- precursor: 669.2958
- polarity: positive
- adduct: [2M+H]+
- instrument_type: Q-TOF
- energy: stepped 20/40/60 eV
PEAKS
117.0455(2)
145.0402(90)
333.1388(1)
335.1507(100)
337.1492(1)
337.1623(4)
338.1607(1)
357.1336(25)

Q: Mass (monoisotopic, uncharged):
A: 334.1430
Q: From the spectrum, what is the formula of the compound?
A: C19H18N4O2
Q: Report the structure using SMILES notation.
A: CN(C(=O)c1cccc2[nH]ncc12)C1CCN(c2ccccc2)C1=O
